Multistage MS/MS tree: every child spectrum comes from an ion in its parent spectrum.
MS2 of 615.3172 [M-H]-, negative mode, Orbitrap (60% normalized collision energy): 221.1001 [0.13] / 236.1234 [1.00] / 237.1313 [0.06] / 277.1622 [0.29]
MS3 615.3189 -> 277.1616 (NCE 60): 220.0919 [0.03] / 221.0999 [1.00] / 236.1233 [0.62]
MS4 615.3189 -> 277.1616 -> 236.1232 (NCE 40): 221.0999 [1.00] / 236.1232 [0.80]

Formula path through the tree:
C35H51O5S2- -(C18H26O4S)-> C17H25OS- -(C3H5)-> C14H20OS-
Formula	C35H52O5S2
Smiles	CC(C)(Sc1cc(C(C)(C)C)c(O)c(C(C)(C)C)c1)Sc1cc(C(C)(C)C)c(OC(=O)CCC(=O)O)c(C(C)(C)C)c1
Name	Succinobucol
